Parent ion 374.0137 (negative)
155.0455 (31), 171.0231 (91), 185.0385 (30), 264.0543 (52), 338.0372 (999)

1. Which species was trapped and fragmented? [M+Cl]-
2. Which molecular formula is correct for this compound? C14H14ClN3O3S
3. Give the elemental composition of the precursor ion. C14H14Cl2N3O3S-
4. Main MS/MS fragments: 338.0372 C14H13ClN3O3S-; 185.0385 C7H9N2O2S-; 171.0231 C6H7N2O2S-
5. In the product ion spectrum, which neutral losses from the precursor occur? ClH (hydrogen chloride) to 338.0372
6. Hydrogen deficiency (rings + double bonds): 9
7. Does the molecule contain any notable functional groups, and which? amide; thioether; benzene ring; pyrimidine; aryl chloride
8. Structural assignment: Cn1c(SCC(=O)Nc2ccc(Cl)cc2)cc(=O)n(C)c1=O
9. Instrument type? Orbitrap ID-X
10. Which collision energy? NCE 15
